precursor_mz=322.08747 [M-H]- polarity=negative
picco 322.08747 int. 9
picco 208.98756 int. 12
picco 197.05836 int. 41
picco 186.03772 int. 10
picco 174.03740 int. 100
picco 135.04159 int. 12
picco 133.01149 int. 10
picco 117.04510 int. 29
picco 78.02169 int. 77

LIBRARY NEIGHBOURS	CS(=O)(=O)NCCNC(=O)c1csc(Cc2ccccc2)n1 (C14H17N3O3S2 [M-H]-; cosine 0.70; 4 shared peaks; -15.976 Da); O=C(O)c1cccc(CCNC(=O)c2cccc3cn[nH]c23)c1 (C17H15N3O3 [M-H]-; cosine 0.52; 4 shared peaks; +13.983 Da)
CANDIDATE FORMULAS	C22H13NO2 (+0.4 ppm), C15H13N7S (-1.8 ppm), C8H16F3N3O7 (+2.2 ppm), C11H15F6NO3 (-2.7 ppm); 33 CHNOPSFCl formulas within 5 ppm
FORMULA	C15H13N7S
RDBE	13
NAME	N-[2-(4-phenyl-1,3-thiazol-2-yl)ethyl]tetraazolo[1,5-b]pyridazin-6-amine
SMILES	c1ccc(-c2csc(CCNc3ccc4nnnn4n3)n2)cc1
INSTRUMENT	Orbitrap ID-X
COLLISION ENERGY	30% (normalized)
